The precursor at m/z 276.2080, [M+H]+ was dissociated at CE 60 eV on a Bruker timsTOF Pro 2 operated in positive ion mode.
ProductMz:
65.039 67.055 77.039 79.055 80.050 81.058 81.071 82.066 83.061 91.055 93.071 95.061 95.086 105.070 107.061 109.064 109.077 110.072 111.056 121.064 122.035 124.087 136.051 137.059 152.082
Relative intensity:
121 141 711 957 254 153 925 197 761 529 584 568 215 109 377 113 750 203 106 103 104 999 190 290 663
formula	C16H25N3O
smiles	CC(C)=CC1C(C(=O)Nc2c(C)nn(C)c2C)C1(C)C
name	2,2-dimethyl-3-(2-methylprop-1-en-1-yl)-N-(1,3,5-trimethyl-1H-pyrazol-4-yl)cyclopropane-1-carboxamide
